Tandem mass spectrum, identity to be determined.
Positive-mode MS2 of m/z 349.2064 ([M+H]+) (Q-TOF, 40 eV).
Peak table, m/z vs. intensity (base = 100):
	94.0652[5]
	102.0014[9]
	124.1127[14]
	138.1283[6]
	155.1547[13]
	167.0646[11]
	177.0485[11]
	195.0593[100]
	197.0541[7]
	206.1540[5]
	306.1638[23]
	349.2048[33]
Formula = C18H28N4OS
Smiles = CN1CCCC1C1CCCN1C(=O)C1CCCN(c2nccs2)C1
